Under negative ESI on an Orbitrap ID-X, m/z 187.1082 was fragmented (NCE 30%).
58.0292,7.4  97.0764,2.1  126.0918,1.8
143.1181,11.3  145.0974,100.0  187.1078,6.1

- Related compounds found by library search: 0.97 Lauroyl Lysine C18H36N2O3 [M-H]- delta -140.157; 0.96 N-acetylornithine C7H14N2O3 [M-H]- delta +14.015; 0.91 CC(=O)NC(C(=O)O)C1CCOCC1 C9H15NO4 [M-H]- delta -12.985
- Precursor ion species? [M-H]-
- Neutral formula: C8H16N2O3
- Main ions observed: 145.0974 C6H13N2O2-; 143.1181 C7H15N2O-; 58.0292 C2H4NO-
- Structural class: Organic acids and derivatives > Carboxylic acids and derivatives
- Name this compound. (2S)-2-acetamido-6-azaniumylhexanoate
- Write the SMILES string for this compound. CC(=O)NC(CCCCN)C(=O)O
